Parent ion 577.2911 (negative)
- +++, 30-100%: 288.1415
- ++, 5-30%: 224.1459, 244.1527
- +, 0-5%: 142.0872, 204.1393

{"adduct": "[2M-H]-", "neutral_mass": "289.1489", "formula": "C14H21F2NO3", "precursor_ion": "C28H41F4N2O6-", "fragments": "288.1415 C14H20F2NO3-; 224.1459 C13H19FNO-; 142.0872 C7H12NO2-", "smiles": "C1(C(=O)O)C(C)CCCN1C(=O)C1CCC(F)(F)CC1", "instrument": "Bruker timsTOF Pro 2", "collision_energy": "40 eV", "ccs": "229.8"}
